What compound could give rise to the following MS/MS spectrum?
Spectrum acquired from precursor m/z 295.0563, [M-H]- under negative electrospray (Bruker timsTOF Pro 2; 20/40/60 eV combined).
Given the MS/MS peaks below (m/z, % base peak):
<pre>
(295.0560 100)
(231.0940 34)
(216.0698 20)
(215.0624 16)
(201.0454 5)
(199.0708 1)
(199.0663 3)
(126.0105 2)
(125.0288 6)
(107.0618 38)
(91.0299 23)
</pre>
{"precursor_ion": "C13H12FN2O3S-", "formula": "C13H13FN2O3S", "groups": "methoxy, sulfonamide, benzene ring, pyridine, aryl fluoride", "smiles": "COc1ccc(F)cc1S(=O)(=O)Nc1cccc(C)n1"}
